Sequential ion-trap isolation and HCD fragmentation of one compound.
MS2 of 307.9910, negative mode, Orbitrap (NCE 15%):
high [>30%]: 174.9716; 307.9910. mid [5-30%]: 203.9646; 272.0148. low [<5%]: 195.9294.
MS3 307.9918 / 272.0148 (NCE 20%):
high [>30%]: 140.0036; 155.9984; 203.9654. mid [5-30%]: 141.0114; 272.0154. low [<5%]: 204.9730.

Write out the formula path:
C11H12Cl2NO3S-, minus ClH gives C11H11ClNO3S-
Q: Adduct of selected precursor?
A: [M-H]-
Q: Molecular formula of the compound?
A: C11H13Cl2NO3S
Q: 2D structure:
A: Cc1ccc(Cl)c(S(=O)(=O)NC(=O)C(C)C)c1Cl
